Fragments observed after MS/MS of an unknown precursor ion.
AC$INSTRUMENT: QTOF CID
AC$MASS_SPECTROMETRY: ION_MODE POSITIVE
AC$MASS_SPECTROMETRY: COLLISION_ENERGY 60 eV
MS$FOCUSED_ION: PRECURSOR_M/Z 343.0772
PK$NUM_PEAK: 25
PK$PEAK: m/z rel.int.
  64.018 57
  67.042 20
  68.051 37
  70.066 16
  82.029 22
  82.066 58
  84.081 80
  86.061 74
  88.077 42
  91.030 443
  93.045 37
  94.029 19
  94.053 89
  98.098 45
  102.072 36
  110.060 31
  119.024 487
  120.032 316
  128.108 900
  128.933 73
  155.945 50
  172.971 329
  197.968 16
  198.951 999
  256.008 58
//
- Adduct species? [M+H]+
- Give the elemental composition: C13H19BrN4O2
- Can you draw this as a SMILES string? CC(CN1CCOCC1)NC(=O)Nc1ccncc1Br
- Identity: 1-(3-bromopyridin-4-yl)-3-[1-(morpholin-4-yl)propan-2-yl]urea
